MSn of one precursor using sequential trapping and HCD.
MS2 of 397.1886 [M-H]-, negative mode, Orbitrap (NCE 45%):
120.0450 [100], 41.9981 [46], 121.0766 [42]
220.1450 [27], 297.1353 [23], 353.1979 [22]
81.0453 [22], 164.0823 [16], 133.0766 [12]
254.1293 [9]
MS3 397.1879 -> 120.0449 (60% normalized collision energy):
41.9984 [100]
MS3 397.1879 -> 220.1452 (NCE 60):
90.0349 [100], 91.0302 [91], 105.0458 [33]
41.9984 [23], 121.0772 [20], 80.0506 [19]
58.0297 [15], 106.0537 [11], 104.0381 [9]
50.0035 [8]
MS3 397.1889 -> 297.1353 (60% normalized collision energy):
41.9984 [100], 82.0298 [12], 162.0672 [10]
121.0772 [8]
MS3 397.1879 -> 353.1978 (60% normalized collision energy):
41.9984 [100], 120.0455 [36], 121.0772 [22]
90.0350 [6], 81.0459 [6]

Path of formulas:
C21H25N4O4- -(C14H19N3O3)-> C7H6NO-
C21H25N4O4- -(C9H7NO3)-> C12H18N3O-
C21H25N4O4- -(C5H8O2)-> C16H17N4O2-
C21H25N4O4- -(CO2)-> C20H25N4O2-
{"formula": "C21H26N4O4", "smiles": "Cn1cc(C2C(CNC(=O)c3cccc(C(=O)O)c3)CC(=O)N2C(C)(C)C)cn1"}
